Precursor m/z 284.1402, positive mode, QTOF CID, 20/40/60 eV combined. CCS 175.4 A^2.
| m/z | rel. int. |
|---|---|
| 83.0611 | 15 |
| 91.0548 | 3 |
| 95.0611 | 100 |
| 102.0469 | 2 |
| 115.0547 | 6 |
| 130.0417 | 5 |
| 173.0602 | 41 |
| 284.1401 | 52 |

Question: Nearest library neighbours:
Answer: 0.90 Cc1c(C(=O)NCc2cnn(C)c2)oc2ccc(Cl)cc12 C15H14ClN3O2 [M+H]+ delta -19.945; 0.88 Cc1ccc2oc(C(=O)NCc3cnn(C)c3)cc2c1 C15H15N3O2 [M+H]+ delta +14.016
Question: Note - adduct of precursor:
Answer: [M+H]+
Question: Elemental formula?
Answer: C16H17N3O2
Question: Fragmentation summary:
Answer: 173.0602 C11H9O2+; 115.0547 C9H7+; 95.0611 C5H7N2+; 83.0611 C4H7N2+
Question: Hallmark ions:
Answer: 91.0548 = benzyl/tropylium
Question: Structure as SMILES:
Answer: CCc1ccc2occ(C(=O)NCc3ccnn3C)c2c1
